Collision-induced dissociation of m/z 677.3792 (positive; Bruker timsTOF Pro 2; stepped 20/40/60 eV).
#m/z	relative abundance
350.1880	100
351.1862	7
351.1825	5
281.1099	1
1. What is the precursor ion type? [2M+Na]+
2. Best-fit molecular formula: C19H25N3O2
3. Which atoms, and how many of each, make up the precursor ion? C38H50N6NaO4+
